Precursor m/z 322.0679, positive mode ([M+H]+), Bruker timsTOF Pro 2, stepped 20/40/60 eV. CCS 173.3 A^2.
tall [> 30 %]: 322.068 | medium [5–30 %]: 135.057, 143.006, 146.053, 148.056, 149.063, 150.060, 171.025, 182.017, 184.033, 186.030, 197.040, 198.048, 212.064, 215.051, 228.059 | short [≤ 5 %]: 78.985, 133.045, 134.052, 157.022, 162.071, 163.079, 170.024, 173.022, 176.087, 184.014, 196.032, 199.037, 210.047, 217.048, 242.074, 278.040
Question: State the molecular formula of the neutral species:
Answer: C13H17ClFNO3S
Question: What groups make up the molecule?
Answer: sulfone; tertiary amine; benzene ring; morpholine; aryl fluoride; aryl chloride
Question: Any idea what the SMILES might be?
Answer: CS(=O)(=O)CCN1CCOC(c2ccc(F)c(Cl)c2)C1
